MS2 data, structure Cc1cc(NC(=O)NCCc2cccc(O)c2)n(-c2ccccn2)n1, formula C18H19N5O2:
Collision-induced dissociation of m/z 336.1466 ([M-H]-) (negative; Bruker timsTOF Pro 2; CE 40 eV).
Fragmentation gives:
93.046; 56
96.057; 2
106.042; 12
107.051; 22
117.045; 3
119.050; 14
122.035; 5
136.077; 84
142.041; 5
156.056; 4
162.056; 35
173.083; 100
